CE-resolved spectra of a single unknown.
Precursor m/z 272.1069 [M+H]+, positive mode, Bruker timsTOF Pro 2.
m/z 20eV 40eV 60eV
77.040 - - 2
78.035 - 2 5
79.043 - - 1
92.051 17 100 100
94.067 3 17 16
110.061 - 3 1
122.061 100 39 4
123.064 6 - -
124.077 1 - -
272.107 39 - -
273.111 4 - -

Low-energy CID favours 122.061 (C7H8NO+), whereas high-energy CID favours 92.051 (C6H6N+).
1. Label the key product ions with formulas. 122.061 C7H8NO+; 94.067 C6H8N+; 92.051 C6H6N+
2. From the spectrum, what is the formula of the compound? C11H17N3O3S
3. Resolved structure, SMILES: COc1ncccc1CN1CCC(S(N)(=O)=O)C1
